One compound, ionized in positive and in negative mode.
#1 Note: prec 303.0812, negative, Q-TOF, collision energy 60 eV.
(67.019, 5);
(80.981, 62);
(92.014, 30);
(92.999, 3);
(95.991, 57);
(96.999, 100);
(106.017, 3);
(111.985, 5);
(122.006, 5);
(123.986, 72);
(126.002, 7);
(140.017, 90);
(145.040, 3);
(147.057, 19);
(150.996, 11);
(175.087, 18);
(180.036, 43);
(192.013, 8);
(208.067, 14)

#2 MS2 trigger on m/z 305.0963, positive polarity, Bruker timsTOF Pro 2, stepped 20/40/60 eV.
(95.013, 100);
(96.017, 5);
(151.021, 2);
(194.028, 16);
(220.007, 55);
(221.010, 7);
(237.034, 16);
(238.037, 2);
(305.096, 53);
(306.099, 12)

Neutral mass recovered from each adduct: 304.0885 from 303.0812 as [M-H]-, 304.0890 from 305.0963 as [M+H]+.
Q: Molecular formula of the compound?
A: C15H16N2O3S
Q: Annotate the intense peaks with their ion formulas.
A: from the [M-H]- precursor, 140.017 C6H6NOS-; 123.986 C5H2NOS-; 96.999 C4H3NS-; 95.991 C4H2NS-; 80.981 C4HS-
Q: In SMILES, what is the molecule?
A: O=C(Nc1ccc(C(=O)NCC2CCC2)s1)c1ccco1
